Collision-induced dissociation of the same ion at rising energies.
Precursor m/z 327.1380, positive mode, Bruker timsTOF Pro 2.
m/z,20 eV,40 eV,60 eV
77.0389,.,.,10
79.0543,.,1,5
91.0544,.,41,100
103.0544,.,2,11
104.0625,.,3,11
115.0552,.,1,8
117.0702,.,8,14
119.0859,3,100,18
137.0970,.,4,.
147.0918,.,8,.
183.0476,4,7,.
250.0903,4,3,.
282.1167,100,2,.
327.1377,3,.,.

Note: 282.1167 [C14H20NO3S+] is the top peak at low CE, replaced by 91.0544 [C7H7+] once the energy is high.
Adduct: [M+H]+
Fragments: 282.1167 C14H20NO3S+, 119.0859 C9H11+, 117.0702 C9H9+, 104.0625 C8H8+, 103.0544 C8H7+, 91.0544 C7H7+, 77.0389 C6H5+
Formula: C15H22N2O4S
Smiles: COC1CC(C(N)=O)N(S(=O)(=O)c2cccc(C(C)C)c2)C1
